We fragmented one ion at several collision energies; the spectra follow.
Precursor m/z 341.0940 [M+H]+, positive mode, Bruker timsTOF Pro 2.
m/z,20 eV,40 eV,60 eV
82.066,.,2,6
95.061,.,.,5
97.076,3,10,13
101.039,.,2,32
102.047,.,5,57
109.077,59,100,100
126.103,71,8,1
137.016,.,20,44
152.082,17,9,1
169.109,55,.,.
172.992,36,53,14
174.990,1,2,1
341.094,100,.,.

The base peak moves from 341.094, C15H19Cl2N4O+, at the lowest energy to 109.077, C6H9N2+, at the highest.
{"formula": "C15H18Cl2N4O", "smiles": "CC(NC(=O)NCCc1ccnn1C)c1ccc(Cl)c(Cl)c1"}
